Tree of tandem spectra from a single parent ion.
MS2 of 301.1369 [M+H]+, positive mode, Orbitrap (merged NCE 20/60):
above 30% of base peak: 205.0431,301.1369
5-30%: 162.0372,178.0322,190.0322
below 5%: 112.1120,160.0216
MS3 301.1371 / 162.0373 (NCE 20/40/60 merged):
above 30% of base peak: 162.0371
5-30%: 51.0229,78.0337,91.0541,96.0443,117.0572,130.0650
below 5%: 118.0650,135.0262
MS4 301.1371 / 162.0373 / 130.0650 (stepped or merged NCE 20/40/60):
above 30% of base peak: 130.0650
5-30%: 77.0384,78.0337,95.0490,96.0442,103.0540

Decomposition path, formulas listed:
C17H21N2OS+, minus C8H13NO gives C9H8NS+, minus S gives C9H8N+
Q: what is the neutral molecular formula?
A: C17H20N2OS
Q: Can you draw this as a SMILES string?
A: O=C(NC1CCCCCC1)c1ccc(-c2ccsc2)nc1
